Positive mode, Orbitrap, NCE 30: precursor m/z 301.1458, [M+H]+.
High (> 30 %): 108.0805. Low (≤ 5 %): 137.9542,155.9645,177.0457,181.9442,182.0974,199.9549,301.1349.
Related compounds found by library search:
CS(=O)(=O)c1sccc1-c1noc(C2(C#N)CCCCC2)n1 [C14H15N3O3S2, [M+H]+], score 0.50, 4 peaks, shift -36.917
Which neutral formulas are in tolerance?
C16H17FN4O (-0.4 ppm), C13H26F2OS2 (-2.6 ppm), C18H21ClN2 (-2.7 ppm); 17 CHNOPSFCl formulas within 5 ppm
Elemental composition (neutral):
C16H17FN4O
Translate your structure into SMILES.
Cc1ccc(CNC(=O)c2nn(C)c3ccc(F)cc23)n1C
